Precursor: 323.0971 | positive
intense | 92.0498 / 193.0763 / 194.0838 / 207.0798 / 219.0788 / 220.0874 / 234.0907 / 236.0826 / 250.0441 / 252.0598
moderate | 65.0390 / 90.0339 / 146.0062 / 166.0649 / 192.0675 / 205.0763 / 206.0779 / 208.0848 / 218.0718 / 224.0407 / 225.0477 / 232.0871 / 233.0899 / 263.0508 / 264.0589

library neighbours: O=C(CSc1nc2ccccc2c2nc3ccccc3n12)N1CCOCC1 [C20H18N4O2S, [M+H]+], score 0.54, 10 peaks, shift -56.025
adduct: [M+H]+
candidate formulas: C14H12F6N2 (-2.0 ppm), C17H14N4OS (+3.1 ppm), C15H16FN2O3P (+4.9 ppm), C16H18O5S (+7.2 ppm), C8H17F3N4O4S (-7.6 ppm); 73 CHNOPSFCl formulas within 10 ppm
formula: C17H14N4OS
fragments: 252.0598 C14H10N3S+, 250.0441 C14H8N3S+, 220.0874 C14H10N3+
groups: amide; thioether; benzene ring; imidazole; pyrimidine
smiles: CNC(=O)CSc1nc2ccccc2c2nc3ccccc3n12
instrument: Bruker timsTOF Pro 2
collision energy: 60 eV
ccs: 171.7
